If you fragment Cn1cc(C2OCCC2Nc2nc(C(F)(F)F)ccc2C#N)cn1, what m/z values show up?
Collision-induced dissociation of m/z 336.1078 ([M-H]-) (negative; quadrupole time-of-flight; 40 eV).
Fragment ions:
big peaks:
186.0288	336.1084
mid-size peaks:
81.0462	116.0248	151.0119	171.0185	184.0319	204.0383	224.0445
small peaks:
144.0067	164.0246	166.0416	184.0135	199.0376	199.0493	226.0602
